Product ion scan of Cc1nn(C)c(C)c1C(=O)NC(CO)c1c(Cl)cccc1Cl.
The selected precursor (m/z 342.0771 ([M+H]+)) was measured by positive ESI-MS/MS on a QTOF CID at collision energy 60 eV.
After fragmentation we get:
s (30-100%)	125.016 110.084 111.092 136.008 137.071 109.077 170.977 135.000
